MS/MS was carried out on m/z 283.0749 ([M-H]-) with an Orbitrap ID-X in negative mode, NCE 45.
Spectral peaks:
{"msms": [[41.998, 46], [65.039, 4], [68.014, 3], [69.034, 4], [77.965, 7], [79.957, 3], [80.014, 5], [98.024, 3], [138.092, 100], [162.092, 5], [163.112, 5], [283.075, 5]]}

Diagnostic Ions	41.998 = cyanate
Formula	C12H16N2O4S
Rdbe	6
Smiles	O=C(NS(=O)(=O)Cc1ccon1)C1CC2CCC1C2
